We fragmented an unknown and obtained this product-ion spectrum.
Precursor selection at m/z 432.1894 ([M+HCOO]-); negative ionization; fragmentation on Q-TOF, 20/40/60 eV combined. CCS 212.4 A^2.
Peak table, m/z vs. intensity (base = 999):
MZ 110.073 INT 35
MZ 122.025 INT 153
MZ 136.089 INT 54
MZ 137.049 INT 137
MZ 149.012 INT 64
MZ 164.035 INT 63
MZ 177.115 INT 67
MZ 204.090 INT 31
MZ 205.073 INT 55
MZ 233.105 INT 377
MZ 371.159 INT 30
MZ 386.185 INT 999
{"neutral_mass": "387.1907", "precursor_ion": "C20H26N5O6-", "fragments": "386.185 C19H24N5O4-, 233.105 C11H13N4O2-, 177.115 C9H13N4-, 164.035 C8H6NO3-, 122.025 C6H4NO2-", "neutral_losses": "CH2O2 (formic acid from the adduct) to 386.185", "formula": "C19H25N5O4", "rdbe": "10", "groups": "lactam, methoxy, urea, benzene ring, pyrazole", "smiles": "COc1ccc(NC(=O)NC2CCCN(c3cc(C)nn3C)C2=O)cc1OC", "name": "3-(3,4-dimethoxyphenyl)-1-[1-(1,3-dimethyl-1H-pyrazol-5-yl)-2-oxopiperidin-3-yl]urea"}
